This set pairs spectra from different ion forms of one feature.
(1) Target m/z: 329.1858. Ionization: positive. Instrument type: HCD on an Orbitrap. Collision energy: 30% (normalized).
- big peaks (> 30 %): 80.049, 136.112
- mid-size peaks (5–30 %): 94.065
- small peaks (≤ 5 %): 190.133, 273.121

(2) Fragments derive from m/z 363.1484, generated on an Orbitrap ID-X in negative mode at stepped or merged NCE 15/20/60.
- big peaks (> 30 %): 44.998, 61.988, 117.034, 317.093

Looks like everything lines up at 328.1785 from 329.1858 as [M+H]+, 328.1790 from 363.1484 as [M+Cl]- neutral.
Formula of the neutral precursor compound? C19H24N2O3. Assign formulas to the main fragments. from the [M+H]+ precursor, 136.112 C9H14N+; 94.065 C6H8N+; 80.049 C5H6N+. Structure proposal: CC(C)CC(C(=O)Nc1ccc2c(c1)OCCCO2)n1cccc1. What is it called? N-(3,4-dihydro-2H-1,5-benzodioxepin-7-yl)-4-methyl-2-(1H-pyrrol-1-yl)pentanamide.
